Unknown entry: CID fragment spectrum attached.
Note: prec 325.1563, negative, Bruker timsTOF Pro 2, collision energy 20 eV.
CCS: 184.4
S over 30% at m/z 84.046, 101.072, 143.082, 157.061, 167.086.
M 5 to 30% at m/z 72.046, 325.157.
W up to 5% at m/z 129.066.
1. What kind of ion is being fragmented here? [M-H]-
2. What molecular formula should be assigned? C19H22N2O3
3. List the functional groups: amide, benzene ring
4. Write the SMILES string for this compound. CNC(=O)CCNC(=O)COC(c1ccccc1)c1ccccc1
